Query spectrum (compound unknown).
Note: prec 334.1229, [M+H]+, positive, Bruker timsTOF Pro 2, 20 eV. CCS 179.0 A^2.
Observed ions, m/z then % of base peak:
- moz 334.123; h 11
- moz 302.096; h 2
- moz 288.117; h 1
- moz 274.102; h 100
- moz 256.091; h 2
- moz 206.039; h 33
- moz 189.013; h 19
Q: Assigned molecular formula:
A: C16H19N3O3S
Q: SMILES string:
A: CCC(C)C(NC(=O)c1csc(-c2ccccn2)n1)C(=O)OC
